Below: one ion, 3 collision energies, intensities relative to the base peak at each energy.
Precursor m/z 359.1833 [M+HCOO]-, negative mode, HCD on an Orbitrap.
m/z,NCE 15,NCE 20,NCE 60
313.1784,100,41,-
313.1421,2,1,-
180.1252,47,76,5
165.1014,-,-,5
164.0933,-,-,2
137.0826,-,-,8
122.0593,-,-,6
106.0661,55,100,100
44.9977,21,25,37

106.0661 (C7H8N-) becomes the base peak at high energy, while 313.1784 (C16H21N6O-) holds that role at low energy.
Neutral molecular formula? C16H22N6O
Identify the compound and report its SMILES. Cc1ccccc1NC(=O)Nc1cnc(N(C)C)nc1N(C)C
